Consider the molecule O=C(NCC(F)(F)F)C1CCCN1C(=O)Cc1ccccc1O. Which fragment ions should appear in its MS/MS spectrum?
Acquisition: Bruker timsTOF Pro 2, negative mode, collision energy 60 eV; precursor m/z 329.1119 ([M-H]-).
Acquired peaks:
- strong [30-100%]: 68.997 133.030
- medium [5-30%]: 77.041 86.005 125.071 135.056 175.068 195.074
- weak [0-5%]: 65.998 66.000 105.035 107.050 107.062 108.045 195.082
